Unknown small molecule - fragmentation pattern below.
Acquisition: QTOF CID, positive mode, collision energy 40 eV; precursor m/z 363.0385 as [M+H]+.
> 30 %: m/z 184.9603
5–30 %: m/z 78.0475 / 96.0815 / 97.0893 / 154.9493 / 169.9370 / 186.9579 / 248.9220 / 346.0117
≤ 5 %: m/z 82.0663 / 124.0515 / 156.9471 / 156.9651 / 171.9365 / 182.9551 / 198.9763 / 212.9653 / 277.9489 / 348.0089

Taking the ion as [M+H]+, the neutral mass is 363.0385 - 1.0073 = 362.0312 Da.
The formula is C13H19BrN2O3S (+3.4 ppm, RDBE 5).
So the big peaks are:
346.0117 C13H17BrNO3S+, loss of ammonia (H3N)
248.9220 C7H6BrO3S+, loss of C6H14N2
184.9603 C7H6BrO+, loss of C6H14N2O2S
169.9370 C6H3BrO+, loss of C7H17N2O2S
156.9651 C6H6Br+, loss of C7H14N2O3S
154.9493 C6H4Br+, loss of C7H16N2O3S
97.0893 C6H11N+, loss of C7H9BrNO3S
96.0815 C6H10N+, loss of C7H10BrNO3S
78.0475 C6H6+, loss of C7H14BrN2O3S
Structure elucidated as COc1ccc(Br)c(S(=O)(=O)N2CCC(CN)CC2)c1; its formula is C13H19BrN2O3S.
